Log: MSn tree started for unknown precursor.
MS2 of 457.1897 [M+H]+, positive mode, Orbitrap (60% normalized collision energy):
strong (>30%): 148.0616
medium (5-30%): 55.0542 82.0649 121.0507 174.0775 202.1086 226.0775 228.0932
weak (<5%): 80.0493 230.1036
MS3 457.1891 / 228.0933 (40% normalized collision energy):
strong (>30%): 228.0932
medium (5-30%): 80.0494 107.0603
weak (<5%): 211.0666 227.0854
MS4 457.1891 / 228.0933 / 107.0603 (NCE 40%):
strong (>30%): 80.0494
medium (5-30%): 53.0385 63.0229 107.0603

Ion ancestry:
C24H22FN8O+, minus C11H11N5O gives C13H11FN3+, minus C7H4FN gives C6H7N2+
- Empirical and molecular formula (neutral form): C24H21FN8O
- Write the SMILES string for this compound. c12cc(NC(=O)C3CCN(c4ccc5nncn5n4)CC3)ccc1nc(-c1cccc(F)c1)[nH]2
